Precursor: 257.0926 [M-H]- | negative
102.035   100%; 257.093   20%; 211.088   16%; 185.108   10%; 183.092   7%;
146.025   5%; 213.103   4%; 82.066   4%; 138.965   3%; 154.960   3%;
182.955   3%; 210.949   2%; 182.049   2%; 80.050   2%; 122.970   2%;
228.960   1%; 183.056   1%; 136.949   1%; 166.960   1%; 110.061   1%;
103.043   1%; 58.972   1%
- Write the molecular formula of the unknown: C14H14N2O3
- Suggested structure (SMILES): N#Cc1ccc(C(=O)N2CCCCC2C(=O)O)cc1
- Instrument: Orbitrap ID-X, MSn scans merged into one pseudo-MS2
- Which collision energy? stepped or merged NCE 20/30/40/60
